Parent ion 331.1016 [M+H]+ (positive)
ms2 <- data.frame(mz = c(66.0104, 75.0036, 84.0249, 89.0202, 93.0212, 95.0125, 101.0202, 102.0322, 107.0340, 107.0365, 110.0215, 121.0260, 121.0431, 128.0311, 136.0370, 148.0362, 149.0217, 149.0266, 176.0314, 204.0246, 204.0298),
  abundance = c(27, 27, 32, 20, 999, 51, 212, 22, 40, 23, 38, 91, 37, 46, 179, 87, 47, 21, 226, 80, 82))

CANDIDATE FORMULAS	C13H13F3N4O3 (+1.1 ppm), C11H18N6O2S2 (+3.2 ppm), C12H18ClF3N2O3 (-4.5 ppm), C13H25Cl2O3P (+7.5 ppm); 77 CHNOPSFCl formulas within 10 ppm
FORMULA	C13H13F3N4O3
NAME	N-[1-(3-methyl-1,2,4-oxadiazol-5-yl)ethyl]-6-(2,2,2-trifluoroethoxy)pyridine-3-carboxamide
SMILES	Cc1noc(C(C)NC(=O)c2ccc(OCC(F)(F)F)nc2)n1
INSTRUMENT	Bruker timsTOF Pro 2
COLLISION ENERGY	60 eV
CCS	176.3
